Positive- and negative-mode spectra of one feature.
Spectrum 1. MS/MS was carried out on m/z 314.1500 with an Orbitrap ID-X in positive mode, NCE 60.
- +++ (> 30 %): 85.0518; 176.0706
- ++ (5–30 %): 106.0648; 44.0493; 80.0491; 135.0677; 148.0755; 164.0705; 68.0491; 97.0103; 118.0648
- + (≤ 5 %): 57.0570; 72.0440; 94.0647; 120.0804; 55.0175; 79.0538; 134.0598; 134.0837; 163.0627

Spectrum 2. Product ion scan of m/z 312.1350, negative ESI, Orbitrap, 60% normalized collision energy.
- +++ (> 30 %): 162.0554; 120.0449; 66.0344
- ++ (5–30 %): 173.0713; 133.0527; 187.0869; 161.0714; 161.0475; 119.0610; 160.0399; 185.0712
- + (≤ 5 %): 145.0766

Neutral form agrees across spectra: 313.1427 from 314.1500 as [M+H]+, 313.1423 from 312.1350 as [M-H]-.
- So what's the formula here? C17H19N3O3
- Annotated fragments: from the [M+H]+ precursor, 176.0706 C10H10NO2+; 106.0648 C7H8N+; 85.0518 C4H7NO+; 80.0491 C5H6N+; 44.0493 C2H6N+
- Top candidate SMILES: c1cc2c(cc1OCC(=O)NCCn1cccc1)NC(=O)CC2
